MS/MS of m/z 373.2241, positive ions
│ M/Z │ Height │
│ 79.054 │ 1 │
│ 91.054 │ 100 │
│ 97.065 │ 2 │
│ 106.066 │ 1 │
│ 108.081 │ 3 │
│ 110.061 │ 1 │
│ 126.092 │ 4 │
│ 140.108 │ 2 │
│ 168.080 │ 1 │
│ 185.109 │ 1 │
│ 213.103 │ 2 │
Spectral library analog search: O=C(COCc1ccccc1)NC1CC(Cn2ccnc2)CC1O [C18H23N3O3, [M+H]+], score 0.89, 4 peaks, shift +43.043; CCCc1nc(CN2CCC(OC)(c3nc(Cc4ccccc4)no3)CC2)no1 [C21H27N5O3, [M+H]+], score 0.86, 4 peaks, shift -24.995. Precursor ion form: [M+H]+. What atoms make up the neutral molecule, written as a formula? C20H28N4O3. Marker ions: 91.054 = benzyl/tropylium. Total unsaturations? 9. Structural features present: amide; methoxy; tertiary amine; benzene ring; piperidine. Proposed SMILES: n1oc(C2(OC)CCN(C(C)C(=O)N(C)C)CC2)nc1Cc1ccccc1. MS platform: Bruker timsTOF Pro 2. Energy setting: 60 eV. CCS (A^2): 197.8.
